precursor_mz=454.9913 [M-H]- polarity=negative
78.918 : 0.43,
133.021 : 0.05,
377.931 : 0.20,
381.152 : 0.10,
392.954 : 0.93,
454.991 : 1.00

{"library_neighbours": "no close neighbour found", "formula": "C17H15BrClFN4O3", "class": "Benzimidazoles", "smiles": "Cn1cnc2c(F)c(Nc3ccc(Br)cc3Cl)c(C(=O)NOCCO)cc21", "name": "Selumetinib", "instrument": "Orbitrap ID-X, MSn scans merged into one pseudo-MS2", "collision_energy": "stepped or merged NCE 20/30/40/60"}
